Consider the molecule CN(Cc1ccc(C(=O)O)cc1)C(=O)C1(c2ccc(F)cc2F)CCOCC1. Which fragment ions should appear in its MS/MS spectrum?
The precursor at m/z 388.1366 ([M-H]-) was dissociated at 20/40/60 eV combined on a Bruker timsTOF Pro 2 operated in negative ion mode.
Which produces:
388.1377 999
344.1488 161
324.1415 40
309.1182 33
264.0826 33
251.0764 23
234.0938 550
204.0834 98
197.0793 41
188.0523 35
186.0725 25
174.0726 40
160.0575 47
